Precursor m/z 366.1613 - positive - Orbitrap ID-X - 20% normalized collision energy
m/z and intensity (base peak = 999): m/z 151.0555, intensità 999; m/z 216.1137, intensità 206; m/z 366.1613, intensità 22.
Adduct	[M+H]+
Neutral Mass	365.1540
Candidate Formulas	C21H20FN3O2 (+0.2 ppm), C14H28N3O4PS (+0.6 ppm), C14H25F5NO2P (-0.8 ppm), C15H25ClF5NO (-1.3 ppm), C18H21F2N3O3 (-2.9 ppm); 35 CHNOPSFCl formulas within 5 ppm
Formula	C21H20FN3O2
Precursor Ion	C21H21FN3O2+
Fragments	216.1137 C12H14N3O+; 151.0555 C9H8FO+
Rdbe	13
Groups	amide; benzene ring; pyrazole; aryl fluoride
Smiles	Cc1nn(CC(=O)NC2CCOc3ccc(F)cc32)cc1-c1ccccc1
